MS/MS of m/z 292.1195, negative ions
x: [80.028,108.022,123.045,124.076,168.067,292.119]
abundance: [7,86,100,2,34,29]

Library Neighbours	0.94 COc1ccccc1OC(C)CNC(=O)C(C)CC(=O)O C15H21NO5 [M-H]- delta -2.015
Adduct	[M-H]-
Formula	C15H19NO5
Smiles	COc1cccc(OC(C)CNC(=O)C2CC2C(=O)O)c1
Instrument	Bruker timsTOF Pro 2
Collision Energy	stepped 20/40/60 eV
Ccs	170.6
